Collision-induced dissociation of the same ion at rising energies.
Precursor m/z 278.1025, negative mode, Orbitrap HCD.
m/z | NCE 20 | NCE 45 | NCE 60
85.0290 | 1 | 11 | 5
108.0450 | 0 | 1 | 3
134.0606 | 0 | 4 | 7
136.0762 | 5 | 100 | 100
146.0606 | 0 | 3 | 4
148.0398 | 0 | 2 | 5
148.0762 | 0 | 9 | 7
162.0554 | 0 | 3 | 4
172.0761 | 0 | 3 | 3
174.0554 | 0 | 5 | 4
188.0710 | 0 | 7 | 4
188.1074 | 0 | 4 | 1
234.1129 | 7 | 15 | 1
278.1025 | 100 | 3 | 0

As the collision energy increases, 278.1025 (C14H16NO5-) gives way to 136.0762 (C8H10NO-) as the dominant ion.
1. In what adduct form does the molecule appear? [M-H]-
2. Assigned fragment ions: 234.1129 C13H16NO3-; 136.0762 C8H10NO-; 85.0290 C4H5O2-
3. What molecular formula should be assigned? C14H17NO5
4. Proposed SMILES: Cc1ccc(NC(=O)C2CCC(C(=O)O)O2)c(C)c1O
